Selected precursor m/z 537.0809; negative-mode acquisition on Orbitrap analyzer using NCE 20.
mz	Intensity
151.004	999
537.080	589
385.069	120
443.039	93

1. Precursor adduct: [M-H]-
2. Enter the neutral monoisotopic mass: 538.0900
3. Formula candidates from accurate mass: C19H20F2N2O14 (-0.2 ppm), C20H21ClFN8O3PS (+2.7 ppm), C30H18O10 (-3.4 ppm), C26H23Cl2F3N2OS (+4.0 ppm), C18H28Cl2O14 (+4.8 ppm); 374 CHNOPSFCl formulas within 5 ppm
4. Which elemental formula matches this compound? C30H18O10
5. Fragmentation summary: 443.039 C24H11O9-; 385.069 C23H13O6-; 151.004 C7H3O4-
6. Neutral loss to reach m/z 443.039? C6H6O
7. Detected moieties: phenol, benzene ring
8. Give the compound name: 3,8'-Biapigenin
9. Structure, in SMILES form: O=c1c(-c2c(O)cc(O)c3c(=O)cc(-c4ccc(O)cc4)oc23)c(-c2ccc(O)cc2)oc2cc(O)cc(O)c12
10. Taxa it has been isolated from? Hypericum perforatum, Hypericum thasium, Garcinia xanthochymus and others
